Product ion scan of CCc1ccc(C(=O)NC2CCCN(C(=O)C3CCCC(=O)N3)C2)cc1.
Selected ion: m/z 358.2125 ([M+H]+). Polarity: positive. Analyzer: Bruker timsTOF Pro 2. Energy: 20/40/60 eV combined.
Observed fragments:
(77.0387 7) [C6H5+]
(79.0543 10) [C6H7+]
(84.0809 9) [C5H10N+]
(103.0545 7) [C8H7+]
(105.0703 22) [C8H9+]
(133.0654 100) [C9H9O+]
(233.1656 14) [C14H21N2O+]
(358.2129 49) [C20H28N3O3+]
Ion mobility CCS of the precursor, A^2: 187.6
